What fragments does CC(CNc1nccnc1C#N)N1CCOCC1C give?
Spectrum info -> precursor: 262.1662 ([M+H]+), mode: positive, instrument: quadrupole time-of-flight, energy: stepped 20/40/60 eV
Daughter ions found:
S [>30%] at m/z 161.083 [C8H9N4+] 262.167 [C13H20N5O+].
M [5-30%] at m/z 102.092 [C5H12NO+] 107.061 134.072 [C7H8N3+] 142.124 [C8H16NO+] 144.057 [C8H6N3+].
W [<5%] at m/z 117.046 [C7H5N2+] 132.057 [C7H6N3+] 146.059.
Collision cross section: 159.4
